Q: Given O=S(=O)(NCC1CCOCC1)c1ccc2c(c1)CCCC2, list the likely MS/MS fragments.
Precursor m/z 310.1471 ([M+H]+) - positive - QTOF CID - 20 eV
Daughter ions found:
peak_list:
  81.0712: 6  # C6H9+
  99.0812: 52  # C6H11O+
  131.0862: 37  # C10H11+
  195.0482: 100  # C10H11O2S+
  212.0746: 13  # C10H14NO2S+
  224.0756: 28  # C11H14NO2S+
  310.1476: 28  # C16H24NO3S+
CCS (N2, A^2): 172.7
